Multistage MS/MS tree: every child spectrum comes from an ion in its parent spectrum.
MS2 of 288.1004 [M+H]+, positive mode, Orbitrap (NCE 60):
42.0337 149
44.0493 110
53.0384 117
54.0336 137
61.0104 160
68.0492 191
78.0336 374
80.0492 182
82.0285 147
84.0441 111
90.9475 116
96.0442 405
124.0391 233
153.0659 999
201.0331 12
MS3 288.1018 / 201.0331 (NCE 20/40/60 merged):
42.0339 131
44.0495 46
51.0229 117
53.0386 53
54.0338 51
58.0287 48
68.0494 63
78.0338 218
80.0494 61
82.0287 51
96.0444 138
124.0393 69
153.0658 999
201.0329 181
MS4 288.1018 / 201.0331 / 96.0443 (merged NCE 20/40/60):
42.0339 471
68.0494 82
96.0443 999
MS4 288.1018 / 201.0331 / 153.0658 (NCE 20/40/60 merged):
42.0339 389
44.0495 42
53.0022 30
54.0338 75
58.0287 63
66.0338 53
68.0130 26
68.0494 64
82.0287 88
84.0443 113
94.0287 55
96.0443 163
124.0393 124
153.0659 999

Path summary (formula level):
C11H18N3O4S+, minus C4H9NO gives C7H9N2O3S+, minus OS gives C7H9N2O2+
Q: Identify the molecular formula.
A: C11H17N3O4S
Q: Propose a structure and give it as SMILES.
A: CNC(=O)c1cc(S(=O)(=O)N2CC(CO)C2)cn1C
